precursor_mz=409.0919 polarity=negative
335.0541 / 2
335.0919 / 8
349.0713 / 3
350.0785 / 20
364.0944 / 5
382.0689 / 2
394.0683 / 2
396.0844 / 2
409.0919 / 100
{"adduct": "[M-H]-", "candidate_formulas": "C14H23Cl2F3N2O4 (+1.2 ppm), C22H18O8 (-2.4 ppm), C18H15ClN8O2 (-3.6 ppm); 116 CHNOPSFCl formulas within 5 ppm", "formula": "C22H18O8", "precursor_ion": "C22H17O8-", "smiles": "COc1cc(-c2c3c(c(O)c4cc5c(cc24)OCO5)COC3=O)cc(OC)c1OC", "name": "Dehydropodophyllotoxin", "instrument": "Orbitrap ID-X", "collision_energy": "20% (normalized)"}
